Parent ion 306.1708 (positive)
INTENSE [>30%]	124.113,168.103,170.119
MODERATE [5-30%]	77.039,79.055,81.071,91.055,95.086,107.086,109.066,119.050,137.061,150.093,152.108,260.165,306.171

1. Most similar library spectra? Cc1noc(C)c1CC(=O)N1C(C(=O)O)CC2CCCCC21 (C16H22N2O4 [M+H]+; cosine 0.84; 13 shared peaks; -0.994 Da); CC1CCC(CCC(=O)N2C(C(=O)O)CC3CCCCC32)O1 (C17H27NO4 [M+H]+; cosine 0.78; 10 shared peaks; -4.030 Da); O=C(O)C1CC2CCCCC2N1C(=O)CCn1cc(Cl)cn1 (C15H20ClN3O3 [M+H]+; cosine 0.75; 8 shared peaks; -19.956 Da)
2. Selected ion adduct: [M+H]+
3. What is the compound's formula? C17H23NO4
4. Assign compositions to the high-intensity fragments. 170.119 C9H16NO2+; 168.103 C9H14NO2+; 124.113 C8H14N+; 81.071 C6H9+; 79.055 C6H7+
5. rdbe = 7
6. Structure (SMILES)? O=C(C1CC2OC1C1CC21)N1CC2CCCCC2(C(=O)O)C1
7. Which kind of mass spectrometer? Bruker timsTOF Pro 2
8. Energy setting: 40 eV
9. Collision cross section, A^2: 170.0
